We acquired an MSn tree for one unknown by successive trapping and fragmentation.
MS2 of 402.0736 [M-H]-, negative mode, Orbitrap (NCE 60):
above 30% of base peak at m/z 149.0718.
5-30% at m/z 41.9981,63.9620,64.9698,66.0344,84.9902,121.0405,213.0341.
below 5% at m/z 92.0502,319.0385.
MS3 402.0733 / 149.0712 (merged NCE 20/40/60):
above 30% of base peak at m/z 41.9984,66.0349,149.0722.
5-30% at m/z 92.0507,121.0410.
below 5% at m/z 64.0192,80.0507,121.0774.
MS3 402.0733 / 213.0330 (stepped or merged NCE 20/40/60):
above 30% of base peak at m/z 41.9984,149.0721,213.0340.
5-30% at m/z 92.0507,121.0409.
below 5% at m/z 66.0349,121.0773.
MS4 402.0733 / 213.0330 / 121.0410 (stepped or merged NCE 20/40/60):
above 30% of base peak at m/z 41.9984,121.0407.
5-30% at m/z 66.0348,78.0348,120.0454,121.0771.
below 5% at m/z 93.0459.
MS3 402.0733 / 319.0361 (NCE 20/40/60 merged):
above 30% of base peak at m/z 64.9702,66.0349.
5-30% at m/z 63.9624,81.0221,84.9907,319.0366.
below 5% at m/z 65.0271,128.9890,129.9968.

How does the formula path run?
C16H15F3N3O4S-, minus C8H6F3NO3S gives C8H9N2O-
C16H15F3N3O4S-, minus C8H6F3NO gives C8H9N2O3S-, minus C2H4O2S gives C6H5N2O-
C16H15F3N3O4S-, minus CH6FNO2 gives C15H9F2N2O2S-
- Which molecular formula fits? C16H16F3N3O4S
- In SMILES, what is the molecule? O=C1NCCCn2cc(S(=O)(=O)NCc3ccc(OC(F)(F)F)cc3)cc21
- Compound: 1-OXO-N-{[4-(TRIFLUOROMETHOXY)PHENYL]METHYL}-1H,2H,3H,4H,5H-PYRROLO[1,2-A][1,4]DIAZEPINE-8-SULFONAMIDE
